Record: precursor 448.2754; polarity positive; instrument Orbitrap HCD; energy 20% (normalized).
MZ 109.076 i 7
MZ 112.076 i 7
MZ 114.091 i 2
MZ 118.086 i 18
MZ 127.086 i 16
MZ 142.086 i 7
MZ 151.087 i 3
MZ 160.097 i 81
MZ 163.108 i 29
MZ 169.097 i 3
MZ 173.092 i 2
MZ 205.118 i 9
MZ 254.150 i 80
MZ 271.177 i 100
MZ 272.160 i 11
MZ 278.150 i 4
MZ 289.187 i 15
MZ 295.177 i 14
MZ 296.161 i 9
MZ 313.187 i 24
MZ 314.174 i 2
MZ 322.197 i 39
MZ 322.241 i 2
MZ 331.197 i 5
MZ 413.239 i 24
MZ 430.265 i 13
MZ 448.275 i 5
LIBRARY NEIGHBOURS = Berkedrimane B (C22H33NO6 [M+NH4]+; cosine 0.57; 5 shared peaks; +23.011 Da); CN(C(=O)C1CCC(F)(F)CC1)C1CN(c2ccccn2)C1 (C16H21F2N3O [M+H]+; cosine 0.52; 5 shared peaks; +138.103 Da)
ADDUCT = [M+H]+
FORMULA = C19H37N5O7
CLASS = Organooxygen compounds / Carbohydrates and carbohydrate conjugates
NP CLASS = Carbohydrates / Polyols
NAME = sisomicin
SMILES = CNC1C(O)C(OC2C(N)CC(N)C(OC3OC(CN)=CCC3N)C2O)OCC1(C)O
REPORTED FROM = Micromonospora inyonensis
